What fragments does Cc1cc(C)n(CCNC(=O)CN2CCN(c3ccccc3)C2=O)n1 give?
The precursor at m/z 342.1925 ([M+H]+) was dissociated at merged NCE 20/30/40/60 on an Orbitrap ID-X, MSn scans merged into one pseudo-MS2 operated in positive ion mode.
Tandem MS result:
Major [> 30 %]:
175.087 / 246.124 / 342.192
Moderate [5–30 %]:
56.049 / 203.082
Minor [≤ 5 %]:
104.049 / 130.065 / 147.092
